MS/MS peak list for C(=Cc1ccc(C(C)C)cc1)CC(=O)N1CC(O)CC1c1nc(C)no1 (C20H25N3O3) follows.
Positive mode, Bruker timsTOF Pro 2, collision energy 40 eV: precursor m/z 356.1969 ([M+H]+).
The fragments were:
68.0496[4] (C4H6N+), 86.0604[78] (C4H8NO+), 91.0543[3] (C7H7+), 115.0549[9] (C9H7+), 117.0704[100] (C9H9+), 127.0547[7] (C10H7+), 145.0655[27] (C10H9O+), 159.1178[9] (C12H15+), 170.0929[3] (C7H12N3O2+)
